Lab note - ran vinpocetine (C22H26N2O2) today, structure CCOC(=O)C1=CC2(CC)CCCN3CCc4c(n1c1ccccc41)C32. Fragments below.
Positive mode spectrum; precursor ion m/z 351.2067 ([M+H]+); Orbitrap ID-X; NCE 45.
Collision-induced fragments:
Large [30-100%]:
266.1174	280.1332	294.1487
Medium [5-30%]:
222.1277	234.1276	236.1433	279.1256	279.1857	308.1647	322.1773	323.1756	351.2067
